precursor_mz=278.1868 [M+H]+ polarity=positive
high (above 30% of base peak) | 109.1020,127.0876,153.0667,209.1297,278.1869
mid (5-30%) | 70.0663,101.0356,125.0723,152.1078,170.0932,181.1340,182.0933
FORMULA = C15H23N3O2
GROUPS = lactam; urea
NAME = 3-cyclopropyl-4-oxo-N-{spiro[2.5]octan-1-yl}imidazolidine-1-carboxamide
SMILES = O=C(NC1CC12CCCCC2)N1CC(=O)N(C2CC2)C1
INSTRUMENT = Bruker timsTOF Pro 2
COLLISION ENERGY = 20 eV
